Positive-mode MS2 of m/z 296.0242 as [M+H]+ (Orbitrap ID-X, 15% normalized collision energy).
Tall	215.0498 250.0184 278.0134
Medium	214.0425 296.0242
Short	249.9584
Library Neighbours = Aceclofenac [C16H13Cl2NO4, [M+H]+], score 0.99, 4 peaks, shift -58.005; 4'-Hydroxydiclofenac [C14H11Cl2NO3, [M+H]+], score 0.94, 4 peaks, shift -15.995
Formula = C14H11Cl2NO2
Precursor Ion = C14H12Cl2NO2+
Fragments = 278.0134 C14H10Cl2NO+, 250.0184 C13H10Cl2N+, 215.0498 C13H10ClN+
Class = Benzene and substituted derivatives / Halobenzenes
Name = diclofenac
Smiles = O=C(O)Cc1ccccc1Nc1c(Cl)cccc1Cl
